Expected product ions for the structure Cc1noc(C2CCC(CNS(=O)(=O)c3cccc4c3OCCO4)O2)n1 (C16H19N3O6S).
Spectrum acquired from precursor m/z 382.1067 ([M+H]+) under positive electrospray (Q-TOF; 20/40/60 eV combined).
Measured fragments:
m=82.0649;h=5 <C5H8N+>
m=93.0339;h=4 <C6H5O+>
m=107.0129;h=100 <C6H3O2+>
m=111.0557;h=5 <C5H7N2O+>
m=135.0445;h=52 <C8H7O2+>
m=149.0713;h=7 <C8H9N2O+>
m=166.0980;h=7 <C8H12N3O+>
m=167.0821;h=11 <C8H11N2O2+>
m=183.0115;h=9 <C8H7O3S+>
m=199.0066;h=21 <C8H7O4S+>
m=246.0547;h=13
m=382.1078;h=98 <C16H20N3O6S+>
Collision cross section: 180.6
